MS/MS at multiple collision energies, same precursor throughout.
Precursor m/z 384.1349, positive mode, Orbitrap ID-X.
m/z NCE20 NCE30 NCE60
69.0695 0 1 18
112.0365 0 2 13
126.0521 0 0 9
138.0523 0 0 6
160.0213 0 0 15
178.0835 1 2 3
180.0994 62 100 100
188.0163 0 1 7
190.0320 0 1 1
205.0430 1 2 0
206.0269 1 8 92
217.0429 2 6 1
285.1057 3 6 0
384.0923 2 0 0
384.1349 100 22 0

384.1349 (C18H21F3N3OS+) dominates at low energy and 180.0994 (C8H13F3N+) at high energy.
Adduct: [M+H]+
For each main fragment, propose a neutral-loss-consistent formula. 180.0994 C8H13F3N+, 160.0213 C9H6NS+, 112.0365 C3H5F3N+, 69.0695 C5H9+
From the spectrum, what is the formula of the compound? C18H20F3N3OS
Putative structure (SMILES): O=C(NCC1CCN(CC(F)(F)F)CC1)c1csc(-c2ccccc2)n1
